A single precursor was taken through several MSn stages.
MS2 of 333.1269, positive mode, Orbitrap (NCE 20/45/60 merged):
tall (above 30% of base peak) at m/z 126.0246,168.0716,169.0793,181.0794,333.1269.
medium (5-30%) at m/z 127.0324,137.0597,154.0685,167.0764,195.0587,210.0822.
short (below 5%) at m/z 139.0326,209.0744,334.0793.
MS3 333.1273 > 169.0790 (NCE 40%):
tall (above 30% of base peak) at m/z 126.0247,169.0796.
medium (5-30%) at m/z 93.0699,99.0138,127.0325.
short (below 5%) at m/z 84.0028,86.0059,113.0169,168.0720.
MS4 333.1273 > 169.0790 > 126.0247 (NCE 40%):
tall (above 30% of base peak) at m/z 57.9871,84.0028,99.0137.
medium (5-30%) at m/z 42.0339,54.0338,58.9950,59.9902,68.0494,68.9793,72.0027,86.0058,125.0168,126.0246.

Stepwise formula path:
C17H21N2O3S+ -(C9H8O3)-> C8H13N2S+ -(C3H7)-> C5H6N2S+
Fragmented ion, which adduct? [M+H]+. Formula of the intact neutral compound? C17H20N2O3S. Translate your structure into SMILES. COc1ccc(OCC(=O)Nc2nc3c(s2)CC(C)CC3)cc1.
